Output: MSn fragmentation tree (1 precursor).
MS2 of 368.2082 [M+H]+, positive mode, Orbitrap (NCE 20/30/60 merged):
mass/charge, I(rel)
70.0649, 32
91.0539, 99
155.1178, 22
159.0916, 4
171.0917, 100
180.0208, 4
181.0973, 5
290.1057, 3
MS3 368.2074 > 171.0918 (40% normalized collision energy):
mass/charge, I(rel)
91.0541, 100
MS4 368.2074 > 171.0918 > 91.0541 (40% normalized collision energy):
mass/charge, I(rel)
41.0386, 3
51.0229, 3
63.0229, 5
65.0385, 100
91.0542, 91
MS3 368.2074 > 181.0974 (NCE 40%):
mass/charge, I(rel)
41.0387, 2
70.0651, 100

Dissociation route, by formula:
C20H26N5O2+ -(C9H15N3O2)-> C11H11N2+ -(C4H4N2)-> C7H7+
C20H26N5O2+ -(C11H13N3)-> C9H13N2O2+
Question: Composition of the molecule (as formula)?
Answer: C20H25N5O2
Question: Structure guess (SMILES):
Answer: O=C(NC1CC1)C1CCCN1C(=O)NCc1cnn(Cc2ccccc2)c1
Question: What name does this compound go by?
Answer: N1-[(1-benzyl-1H-pyrazol-4-yl)methyl]-N2-cyclopropylpyrrolidine-1,2-dicarboxamide
